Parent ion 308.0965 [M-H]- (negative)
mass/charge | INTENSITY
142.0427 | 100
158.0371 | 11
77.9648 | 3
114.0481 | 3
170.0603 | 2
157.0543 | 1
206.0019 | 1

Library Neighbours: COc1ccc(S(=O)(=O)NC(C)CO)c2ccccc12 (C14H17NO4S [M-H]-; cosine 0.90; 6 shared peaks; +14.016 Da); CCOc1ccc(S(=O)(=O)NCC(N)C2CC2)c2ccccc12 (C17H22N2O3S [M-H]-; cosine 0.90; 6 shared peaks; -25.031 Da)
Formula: C15H19NO4S
Fragments: 142.0427 C10H6O-; 77.9648 NO2S-
Smiles: CCOc1ccc(S(=O)(=O)NCC(C)O)c2ccccc12
Name: 4-ethoxy-N-(2-hydroxypropyl)naphthalene-1-sulfonamide
Instrument: Bruker timsTOF Pro 2
Collision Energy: 60 eV
Ccs: 174.4
